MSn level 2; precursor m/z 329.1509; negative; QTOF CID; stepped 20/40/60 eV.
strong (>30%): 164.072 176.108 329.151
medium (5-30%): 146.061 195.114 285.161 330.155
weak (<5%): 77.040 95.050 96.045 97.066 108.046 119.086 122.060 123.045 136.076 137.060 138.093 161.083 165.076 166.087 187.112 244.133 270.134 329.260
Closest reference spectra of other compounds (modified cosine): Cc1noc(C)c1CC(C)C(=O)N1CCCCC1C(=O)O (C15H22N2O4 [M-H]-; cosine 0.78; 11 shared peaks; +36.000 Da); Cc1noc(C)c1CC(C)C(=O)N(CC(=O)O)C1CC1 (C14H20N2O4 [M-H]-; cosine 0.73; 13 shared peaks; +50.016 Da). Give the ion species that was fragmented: [M-H]-. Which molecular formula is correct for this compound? C18H22N2O4. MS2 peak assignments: 176.108 C11H14NO-; 164.072 C9H10NO2-; 146.061 C9H8NO-. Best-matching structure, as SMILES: Cc1noc(C)c1CC(C)C(=O)N(C)Cc1ccc(C(=O)O)cc1.
